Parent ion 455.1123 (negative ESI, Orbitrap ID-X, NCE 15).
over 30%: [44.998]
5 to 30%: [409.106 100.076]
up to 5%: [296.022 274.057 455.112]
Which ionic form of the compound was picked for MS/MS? [M+HCOO]-
Possible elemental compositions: C11H17ClF2N10O3 (-0.2 ppm), C19H23FN2O3S2 (+1.7 ppm), C12H12F6N10 (-2.3 ppm), C11H27N2O10PS (+4.1 ppm); 108 CHNOPSFCl formulas within 5 ppm
What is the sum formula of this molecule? C19H23FN2O3S2
Annotate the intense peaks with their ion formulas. 409.106 C19H22FN2O3S2-; 296.022 C13H11FNO2S2-; 274.057 C11H16NO3S2-; 100.076 C5H10NO-
Which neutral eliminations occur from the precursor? CH2O2 (formic acid from the adduct) to 409.106
Equivalents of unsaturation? 9
Groups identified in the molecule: amide, aniline nitrogen, sulfonamide, benzene ring, thiophene, aryl fluoride
Structure, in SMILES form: CC(C)(C)C(=O)NCCc1ccc(S(=O)(=O)N2CCc3cc(F)ccc32)s1
